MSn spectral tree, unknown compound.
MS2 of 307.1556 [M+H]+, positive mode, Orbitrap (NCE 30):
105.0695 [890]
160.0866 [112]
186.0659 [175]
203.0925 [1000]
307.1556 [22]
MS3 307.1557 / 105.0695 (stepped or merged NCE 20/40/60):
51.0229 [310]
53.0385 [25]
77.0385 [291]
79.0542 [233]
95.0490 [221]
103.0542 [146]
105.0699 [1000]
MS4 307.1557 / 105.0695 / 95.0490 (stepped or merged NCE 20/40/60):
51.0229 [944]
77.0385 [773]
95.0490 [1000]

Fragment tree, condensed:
C18H19N4O+, minus C10H10N4O gives C8H9+
Formula: C18H18N4O
Smiles: Cc1c(C(=O)NC(C)c2ccccc2)cnn1-c1ccccn1
